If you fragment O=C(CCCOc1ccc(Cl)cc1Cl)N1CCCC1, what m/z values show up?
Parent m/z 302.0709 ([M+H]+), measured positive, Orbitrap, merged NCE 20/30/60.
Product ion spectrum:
DOMINANT [above 30% of base peak] | 98.0596 [C5H8NO+] 140.1067 [C8H14NO+]
INTERMEDIATE [5-30%] | 55.0539 [C4H7+] 72.0805 [C4H10N+] 223.9438 302.0712 [C14H18Cl2NO2+]
